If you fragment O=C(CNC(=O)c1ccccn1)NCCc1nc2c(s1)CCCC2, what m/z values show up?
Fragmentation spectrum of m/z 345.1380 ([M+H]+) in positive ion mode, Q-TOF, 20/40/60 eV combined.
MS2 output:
**+++ 30-100%** 166.069	345.138
**++ 5-30%** 78.034	106.029	135.056	154.069	163.051	183.096
Ion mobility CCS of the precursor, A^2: 179.4
